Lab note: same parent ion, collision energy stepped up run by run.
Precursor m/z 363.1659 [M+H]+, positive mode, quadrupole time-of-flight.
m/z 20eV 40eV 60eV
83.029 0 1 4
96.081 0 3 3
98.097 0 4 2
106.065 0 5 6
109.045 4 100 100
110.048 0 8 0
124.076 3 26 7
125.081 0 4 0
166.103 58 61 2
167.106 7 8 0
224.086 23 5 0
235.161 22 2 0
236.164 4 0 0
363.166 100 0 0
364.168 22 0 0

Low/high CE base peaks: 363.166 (C18H24FN4OS+) / 109.045 (C7H6F+).
formula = C18H23FN4OS
smiles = n1ccsc1NC(=O)C1CCCN1CCN(C)Cc1ccc(F)cc1
